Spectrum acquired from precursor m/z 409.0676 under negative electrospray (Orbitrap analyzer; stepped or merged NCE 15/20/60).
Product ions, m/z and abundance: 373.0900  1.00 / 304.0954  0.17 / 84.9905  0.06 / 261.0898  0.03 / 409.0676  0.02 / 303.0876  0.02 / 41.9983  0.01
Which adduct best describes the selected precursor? [M+Cl]-
Which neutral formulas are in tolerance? C10H17F3N6O4S (-0.6 ppm), C23H16ClFN2 (-1.1 ppm), C11H21F2N4O4PS (-1.9 ppm), C18H13F3N4O2 (-2.3 ppm), C12H19Cl2F3N6 (-4.9 ppm); 76 CHNOPSFCl formulas within 5 ppm
What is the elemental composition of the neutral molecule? C18H13F3N4O2
Enter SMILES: NC(=O)c1cccc(-c2cc(Nc3ccc(OC(F)(F)F)cc3)ncn2)c1
Molecule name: GNF-2
